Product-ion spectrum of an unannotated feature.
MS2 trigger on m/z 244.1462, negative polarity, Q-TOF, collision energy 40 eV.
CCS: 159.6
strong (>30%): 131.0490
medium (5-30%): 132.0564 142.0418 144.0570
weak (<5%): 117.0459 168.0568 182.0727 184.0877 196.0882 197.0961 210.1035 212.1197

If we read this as [M-H]-, the neutral should be 244.1462 + 1.0073 = 245.1535 Da.
6 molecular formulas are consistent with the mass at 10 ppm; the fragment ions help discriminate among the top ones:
C14H19N3O +2.7 ppm, 93%
C9H19F4N3 +8.0 ppm, 65%
C7H16FN9 +9.0 ppm, 80%
The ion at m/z 212.1197 discriminates the candidates: C14H19N3O gives C13H14N3-, while C7H16FN9 offers no subformula.
Fragment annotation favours C14H19N3O, with a +2.7 ppm error and RDBE of 7.
Working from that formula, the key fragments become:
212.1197 C13H14N3-, loss of methanol (CH4O)
196.0882 C12H10N3-, loss of C2H8O
182.0727 C11H8N3-, loss of C3H10O
144.0570 C8H6N3-, loss of C6H12O
132.0564 C7H6N3-, loss of C7H12O
117.0459 C7H5N2-, loss of C7H13NO
Answer: N-{[1-(2-methoxyethyl)cyclopropyl]methyl}-1H-1,3-benzodiazol-2-amine; C14H19N3O; COCCC1(CNc2nc3ccccc3[nH]2)CC1
